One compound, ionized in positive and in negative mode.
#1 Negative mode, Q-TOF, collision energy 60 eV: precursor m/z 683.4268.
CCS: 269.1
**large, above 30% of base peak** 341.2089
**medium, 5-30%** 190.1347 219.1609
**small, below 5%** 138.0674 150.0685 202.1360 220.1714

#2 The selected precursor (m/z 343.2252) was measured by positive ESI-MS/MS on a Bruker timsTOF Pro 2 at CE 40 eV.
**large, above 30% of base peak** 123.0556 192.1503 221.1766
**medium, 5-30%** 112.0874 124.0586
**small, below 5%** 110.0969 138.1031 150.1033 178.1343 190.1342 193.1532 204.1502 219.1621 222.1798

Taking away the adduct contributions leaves 342.2170 from 683.4268 as [2M-H]-, 342.2179 from 343.2252 as [M+H]+.
Q: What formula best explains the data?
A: C18H26N6O
Q: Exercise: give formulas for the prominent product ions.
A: from the [2M-H]- precursor, 341.2089 C18H25N6O-, 219.1609 C12H19N4-, 190.1347 C11H16N3-
Q: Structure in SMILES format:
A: Cc1[nH]nc(C(=O)N2CC(c3nc(C(C)C)n[nH]3)C(C3CC3)C2)c1C
